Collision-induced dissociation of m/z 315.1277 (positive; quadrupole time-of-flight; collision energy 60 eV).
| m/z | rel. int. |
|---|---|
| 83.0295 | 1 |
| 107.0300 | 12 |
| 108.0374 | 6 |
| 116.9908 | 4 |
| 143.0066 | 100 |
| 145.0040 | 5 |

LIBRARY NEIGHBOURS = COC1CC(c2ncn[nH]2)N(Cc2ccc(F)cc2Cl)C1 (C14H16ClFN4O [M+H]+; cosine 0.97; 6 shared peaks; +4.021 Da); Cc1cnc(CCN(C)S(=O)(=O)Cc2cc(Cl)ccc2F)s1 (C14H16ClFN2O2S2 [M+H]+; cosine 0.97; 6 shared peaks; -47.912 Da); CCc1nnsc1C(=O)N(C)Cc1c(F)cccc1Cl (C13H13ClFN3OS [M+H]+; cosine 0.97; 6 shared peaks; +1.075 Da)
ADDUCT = [M+H]+
FORMULA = C15H20ClFN2O2
FRAGMENTS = 143.0066 C7H5ClF+, 108.0374 C7H5F+, 107.0300 C7H4F+
GROUPS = amide, methoxy, tertiary amine, benzene ring, pyrrolidine, aryl fluoride, aryl chloride
SMILES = CNC(=O)C1(COC)CCCN1Cc1cccc(Cl)c1F
